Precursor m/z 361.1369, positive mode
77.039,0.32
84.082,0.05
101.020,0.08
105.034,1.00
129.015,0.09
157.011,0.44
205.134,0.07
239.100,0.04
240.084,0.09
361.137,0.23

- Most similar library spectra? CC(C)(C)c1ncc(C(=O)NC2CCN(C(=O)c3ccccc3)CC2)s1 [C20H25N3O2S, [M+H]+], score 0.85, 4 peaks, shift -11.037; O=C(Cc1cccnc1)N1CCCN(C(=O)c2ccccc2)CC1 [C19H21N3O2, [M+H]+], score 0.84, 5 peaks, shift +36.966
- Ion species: [M+H]+
- Candidate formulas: C12H24ClF2N4O2P (+0.8 ppm), C19H18F2N2O3 (+3.0 ppm), C13H20N4O8 (+4.2 ppm); 95 CHNOPSFCl formulas within 10 ppm
- Give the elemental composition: C19H18F2N2O3
- Which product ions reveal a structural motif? 84.082 = tetrahydropyridinium (piperidine type)
- Identify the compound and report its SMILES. c1ccc(C(=O)NC2CCN(C(=O)c3cc(F)c(O)c(F)c3)CC2)cc1
- Instrument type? Bruker timsTOF Pro 2
- Which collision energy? stepped 20/40/60 eV
- Collision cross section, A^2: 185.0
